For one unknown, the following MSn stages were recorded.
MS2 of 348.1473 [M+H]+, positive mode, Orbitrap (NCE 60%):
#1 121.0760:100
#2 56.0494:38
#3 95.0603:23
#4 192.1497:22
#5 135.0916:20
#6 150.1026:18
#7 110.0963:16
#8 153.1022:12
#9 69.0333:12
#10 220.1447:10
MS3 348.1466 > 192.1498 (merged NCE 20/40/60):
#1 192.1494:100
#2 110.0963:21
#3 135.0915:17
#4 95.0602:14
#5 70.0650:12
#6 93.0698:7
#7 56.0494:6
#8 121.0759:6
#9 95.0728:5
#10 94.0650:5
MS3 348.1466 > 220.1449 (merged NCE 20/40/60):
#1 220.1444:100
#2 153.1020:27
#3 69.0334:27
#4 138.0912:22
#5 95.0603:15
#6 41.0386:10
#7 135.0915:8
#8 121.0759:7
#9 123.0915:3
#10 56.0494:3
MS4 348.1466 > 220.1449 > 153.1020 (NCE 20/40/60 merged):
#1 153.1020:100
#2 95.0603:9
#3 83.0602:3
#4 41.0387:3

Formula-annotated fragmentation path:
C18H23ClN3O2+ -(C7H5ClO2)-> C11H18N3+
C18H23ClN3O2+ -(C6H5ClO)-> C12H18N3O+
Predicted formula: C18H22ClN3O2. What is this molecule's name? 2-(4-chlorophenoxy)-2-methyl-1-{3-[(4-methyl-1H-pyrazol-1-yl)methyl]azetidin-1-yl}propan-1-one. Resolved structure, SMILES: Cc1cnn(CC2CN(C(=O)C(C)(C)Oc3ccc(Cl)cc3)C2)c1.
